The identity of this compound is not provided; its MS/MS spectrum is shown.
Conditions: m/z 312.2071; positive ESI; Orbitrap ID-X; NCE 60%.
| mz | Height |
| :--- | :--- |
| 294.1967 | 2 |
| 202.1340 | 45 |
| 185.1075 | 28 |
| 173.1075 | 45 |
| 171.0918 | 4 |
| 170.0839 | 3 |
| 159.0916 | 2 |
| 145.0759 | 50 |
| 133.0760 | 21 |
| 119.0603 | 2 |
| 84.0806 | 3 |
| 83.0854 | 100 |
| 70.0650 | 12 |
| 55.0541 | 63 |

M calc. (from [M+H]+): 312.2071 - 1.0073 = 311.1998 Da
Searched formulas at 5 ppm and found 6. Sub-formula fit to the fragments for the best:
C19H25N3O +0.2 ppm, 100%
C9H23F2N9O +1.5 ppm, 80%
C16H26FN3O2 -3.5 ppm, 53%
C14H25F4N3 +4.4 ppm, 47%
The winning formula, C19H25N3O, shows a +0.2 ppm deviation and RDBE 9.
Diagnostic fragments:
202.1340 C12H16N3+, loss of C7H10O
173.1075 C11H13N2+, loss of C8H13NO
145.0759 C9H9N2+, loss of C10H17NO
83.0854 C6H11+, loss of C13H15N3O
55.0541 C4H7+, loss of C15H19N3O
This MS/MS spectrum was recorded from O=C(C1CCCCC1)N1CCCC(c2nc3ccccc3[nH]2)C1, which has the formula C19H25N3O.
Stereo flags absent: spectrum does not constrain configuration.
